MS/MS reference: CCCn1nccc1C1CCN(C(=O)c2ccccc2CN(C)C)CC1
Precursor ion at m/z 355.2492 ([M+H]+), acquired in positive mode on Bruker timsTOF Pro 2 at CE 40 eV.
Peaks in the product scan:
#Product m/z	RA
91.0546	7
119.0496	35
146.0608	4
162.0920	100
268.1455	2
310.1922	14
CCS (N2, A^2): 194.5
